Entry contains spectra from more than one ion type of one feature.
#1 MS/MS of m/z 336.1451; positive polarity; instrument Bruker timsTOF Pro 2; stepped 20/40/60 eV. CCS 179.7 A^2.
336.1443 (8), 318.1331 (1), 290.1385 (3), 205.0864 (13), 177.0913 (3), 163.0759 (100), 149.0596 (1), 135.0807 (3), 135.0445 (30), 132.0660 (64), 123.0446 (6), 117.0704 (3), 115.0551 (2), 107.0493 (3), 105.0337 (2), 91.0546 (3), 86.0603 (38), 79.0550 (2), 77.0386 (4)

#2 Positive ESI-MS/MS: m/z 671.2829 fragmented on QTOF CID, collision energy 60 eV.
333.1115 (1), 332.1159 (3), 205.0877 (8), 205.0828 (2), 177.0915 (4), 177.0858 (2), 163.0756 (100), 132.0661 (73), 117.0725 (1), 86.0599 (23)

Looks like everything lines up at 335.1378 from 336.1451 as [M+H]+; 335.1378 from 671.2829 as [2M+H]+ neutral.
1. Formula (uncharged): C17H21NO6
2. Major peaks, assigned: from the [M+H]+ precursor, 205.0864 C12H13O3+; 163.0759 C10H11O2+; 135.0445 C8H7O2+; 132.0660 C5H10NO3+; 86.0603 C4H8NO+
3. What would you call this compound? 4-[3-(3,4-dihydro-2H-1,5-benzodioxepin-7-yl)propanoyl]morpholine-3-carboxylic acid
4. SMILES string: C1(C(=O)O)COCCN1C(=O)CCc1ccc2c(c1)OCCCO2
